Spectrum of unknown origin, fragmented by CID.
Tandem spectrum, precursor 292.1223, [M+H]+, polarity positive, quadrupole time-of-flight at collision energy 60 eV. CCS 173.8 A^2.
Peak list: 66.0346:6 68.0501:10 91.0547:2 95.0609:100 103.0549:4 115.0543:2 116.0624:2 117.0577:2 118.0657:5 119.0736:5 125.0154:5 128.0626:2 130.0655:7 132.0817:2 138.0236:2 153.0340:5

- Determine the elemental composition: C15H18ClN3O
- What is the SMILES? Cc1n[nH]cc1CN1CCOC(c2ccc(Cl)cc2)C1
- Name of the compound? (2R)-2-(4-chlorophenyl)-4-[(3-methyl-1H-pyrazol-4-yl)methyl]morpholine
